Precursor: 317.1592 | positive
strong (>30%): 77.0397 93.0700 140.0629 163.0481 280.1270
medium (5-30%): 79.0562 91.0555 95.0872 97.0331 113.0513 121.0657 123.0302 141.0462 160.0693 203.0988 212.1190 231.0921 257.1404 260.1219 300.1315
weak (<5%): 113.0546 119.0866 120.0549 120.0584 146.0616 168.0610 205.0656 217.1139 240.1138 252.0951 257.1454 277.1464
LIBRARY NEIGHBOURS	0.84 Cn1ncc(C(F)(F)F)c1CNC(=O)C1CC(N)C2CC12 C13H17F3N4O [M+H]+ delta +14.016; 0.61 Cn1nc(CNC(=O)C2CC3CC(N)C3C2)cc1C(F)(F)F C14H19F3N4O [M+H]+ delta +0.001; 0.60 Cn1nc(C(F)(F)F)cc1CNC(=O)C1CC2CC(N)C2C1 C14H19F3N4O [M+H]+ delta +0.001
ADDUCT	[M+H]+
FORMULA	C14H19F3N4O
FRAGMENTS	280.1270 C14H16F2N3O+; 163.0481 C6H6F3N2+; 93.0700 C7H9+
SMILES	C(F)(F)(F)c1cnn(C)c1CNC(=O)C1CC2CC(N)C2C1
INSTRUMENT	Bruker timsTOF Pro 2
COLLISION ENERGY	stepped 20/40/60 eV
CCS	190.6
